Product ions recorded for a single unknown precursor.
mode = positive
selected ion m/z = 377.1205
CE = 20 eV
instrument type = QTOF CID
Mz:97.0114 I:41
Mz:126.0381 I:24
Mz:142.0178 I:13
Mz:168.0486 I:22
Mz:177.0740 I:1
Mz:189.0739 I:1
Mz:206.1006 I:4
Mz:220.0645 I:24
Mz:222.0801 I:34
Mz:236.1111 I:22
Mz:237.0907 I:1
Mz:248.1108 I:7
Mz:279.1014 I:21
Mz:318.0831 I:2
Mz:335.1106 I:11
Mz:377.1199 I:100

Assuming [M+H]+, subtracting the adduct gives 377.1205 - 1.0073 = 376.1132 Da for the neutral.
Mass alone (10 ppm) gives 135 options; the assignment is C18H21ClN4OS, error +2.0 ppm, RDBE 10.
Reading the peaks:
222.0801 C11H13ClN3+, loss of C7H9NOS
220.0645 C11H11ClN3+, loss of C7H11NOS
168.0486 C8H10NOS+, loss of C10H12ClN3
126.0381 C6H8NS+, loss of C12H14ClN3O
97.0114 C5H5S+, loss of C13H17ClN4O
The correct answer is N-[6-(5-chloropyrimidin-2-yl)-6-azaspiro[2.5]octan-1-yl]-N-[(thiophen-3-yl)methyl]acetamide, C18H21ClN4OS, SMILES n1cc(Cl)cnc1N1CCC2(CC1)CC2N(Cc1ccsc1)C(C)=O.
